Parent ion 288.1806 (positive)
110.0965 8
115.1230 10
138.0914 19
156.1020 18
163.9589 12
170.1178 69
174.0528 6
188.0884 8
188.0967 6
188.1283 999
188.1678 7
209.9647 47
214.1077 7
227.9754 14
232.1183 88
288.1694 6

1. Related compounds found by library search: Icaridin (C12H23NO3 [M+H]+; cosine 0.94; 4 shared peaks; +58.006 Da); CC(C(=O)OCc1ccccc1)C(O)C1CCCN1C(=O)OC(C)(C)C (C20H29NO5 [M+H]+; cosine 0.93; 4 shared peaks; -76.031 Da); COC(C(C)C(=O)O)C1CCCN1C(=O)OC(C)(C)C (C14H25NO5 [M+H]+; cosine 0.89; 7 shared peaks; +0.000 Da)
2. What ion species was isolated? [M+H]+
3. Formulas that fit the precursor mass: C14H25NO5 (+0.2 ppm), C15H29NS2 (-2.8 ppm), C15H21N5O (-4.5 ppm); 5 CHNOPSFCl formulas within 5 ppm
4. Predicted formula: C14H25NO5
5. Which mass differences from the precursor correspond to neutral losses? C4H8 (butene) to 232.1183; C5H8O2 (a Boc group, as isobutene + CO2) to 188.1283
6. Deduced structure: COC(=O)C(C)C(O)C1CCCN1C(=O)OC(C)(C)C
7. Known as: N-Boc-dolaproine-methyl
8. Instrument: Orbitrap ID-X
9. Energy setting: NCE 15%
